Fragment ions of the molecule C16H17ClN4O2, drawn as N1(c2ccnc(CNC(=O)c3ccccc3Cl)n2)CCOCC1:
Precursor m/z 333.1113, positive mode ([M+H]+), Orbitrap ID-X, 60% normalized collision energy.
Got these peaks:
faint	124.075 / 129.010 / 315.101 [C16H16ClN4O+]
moderate	86.060 [C4H8NO+] / 93.044 [C5H5N2+] / 178.097 [C9H12N3O+]
intense	138.994 [C7H4ClO+]
